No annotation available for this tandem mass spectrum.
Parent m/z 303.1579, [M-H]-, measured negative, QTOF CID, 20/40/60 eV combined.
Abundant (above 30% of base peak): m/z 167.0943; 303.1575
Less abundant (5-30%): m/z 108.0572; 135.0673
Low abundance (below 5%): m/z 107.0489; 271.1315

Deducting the [M-H]- adduct from the precursor gives 303.1579 + 1.0073 = 304.1652 Da.
formula_candidates=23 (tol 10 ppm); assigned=C14H20N6O2; error=+1.3 ppm; rdbe=8
Observed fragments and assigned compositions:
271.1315 C13H15N6O-, loss of methanol (CH4O)
167.0943 C7H11N4O-, loss of C7H8N2O
135.0673 C6H7N4-, loss of C8H12N2O2
108.0572 C5H6N3-, loss of C9H13N3O2
The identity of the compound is COC1CN(C(=O)Cn2nc(C)cc2C)CC1c1c[nH]nn1, formula C14H20N6O2.
